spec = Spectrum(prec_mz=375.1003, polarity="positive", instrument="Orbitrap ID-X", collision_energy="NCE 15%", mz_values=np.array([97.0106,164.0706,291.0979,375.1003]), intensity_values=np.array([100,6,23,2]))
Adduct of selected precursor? [M+H]+
Formula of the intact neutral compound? C18H18N2O5S
DBE: 11
Proposed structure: O=C(Nc1ccc2c(c1)OCCO2)C1COCC(=O)N1Cc1cccs1
